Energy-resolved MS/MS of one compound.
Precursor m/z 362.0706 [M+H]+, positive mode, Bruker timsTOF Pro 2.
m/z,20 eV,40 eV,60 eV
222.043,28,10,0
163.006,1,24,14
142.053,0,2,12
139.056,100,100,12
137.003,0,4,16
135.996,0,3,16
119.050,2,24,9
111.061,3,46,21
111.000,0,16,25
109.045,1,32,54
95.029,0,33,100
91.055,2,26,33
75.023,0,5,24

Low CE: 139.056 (C8H8FO+) most intense. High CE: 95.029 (C6H4F+) most intense.
1. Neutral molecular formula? C17H13ClFN3O3
2. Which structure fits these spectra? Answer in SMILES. Clc1ccc(-c2nonc2NC(=O)C(C)Oc2ccc(F)cc2)cc1
